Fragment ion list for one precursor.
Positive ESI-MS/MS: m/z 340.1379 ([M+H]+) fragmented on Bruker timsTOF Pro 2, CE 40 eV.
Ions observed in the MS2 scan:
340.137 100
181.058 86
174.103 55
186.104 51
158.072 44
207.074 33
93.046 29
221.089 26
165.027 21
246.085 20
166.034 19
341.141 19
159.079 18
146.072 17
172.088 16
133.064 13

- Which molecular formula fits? C18H15F2N5
- Can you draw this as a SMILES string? N#Cc1cc(F)c(N2CCCC(c3nnc4ccccn34)C2)c(F)c1
